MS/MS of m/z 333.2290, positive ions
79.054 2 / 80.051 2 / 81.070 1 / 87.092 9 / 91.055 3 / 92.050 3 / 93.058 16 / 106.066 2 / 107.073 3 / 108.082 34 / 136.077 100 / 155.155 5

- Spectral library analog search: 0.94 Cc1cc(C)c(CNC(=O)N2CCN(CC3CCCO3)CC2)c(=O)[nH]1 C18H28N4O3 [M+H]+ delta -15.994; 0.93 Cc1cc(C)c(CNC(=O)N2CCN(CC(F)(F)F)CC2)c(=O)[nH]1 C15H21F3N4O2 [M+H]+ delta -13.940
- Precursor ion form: [M+H]+
- What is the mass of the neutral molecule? 332.2212
- Formulas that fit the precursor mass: C18H28N4O2 (+1.5 ppm), C18H36OS2 (+2.9 ppm), C16H27F3N4 (+8.9 ppm), C13H26F2N8 (-9.4 ppm); 15 CHNOPSFCl formulas within 10 ppm
- From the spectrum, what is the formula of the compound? C18H28N4O2
- Fragment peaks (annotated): 136.077 C8H10NO+; 108.082 C7H10N+; 93.058 C6H7N+
- Candidate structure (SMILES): Cc1cc(C)c(CNC(=O)N2CCN(C3CCCC3)CC2)c(=O)[nH]1
- Name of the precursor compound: 4-cyclopentyl-N-[(4,6-dimethyl-2-oxo-1,2-dihydropyridin-3-yl)methyl]piperazine-1-carboxamide
- Instrument: Bruker timsTOF Pro 2
- Collision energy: 60 eV
- Collision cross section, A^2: 185.6
